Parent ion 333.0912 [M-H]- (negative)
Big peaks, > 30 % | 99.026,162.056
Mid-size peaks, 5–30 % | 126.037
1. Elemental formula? C16H18N2O4S
2. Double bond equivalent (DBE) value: 9
3. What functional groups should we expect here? carboxylic acid; amide; methoxy; benzene ring; thiazole
4. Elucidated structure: COCc1cc(NC(=O)c2scnc2C(C)C)cc(C(=O)O)c1
5. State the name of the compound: 3-(methoxymethyl)-5-[4-(propan-2-yl)-1,3-thiazole-5-amido]benzoic acid
6. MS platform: Bruker timsTOF Pro 2
7. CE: 40 eV
8. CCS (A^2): 205.3
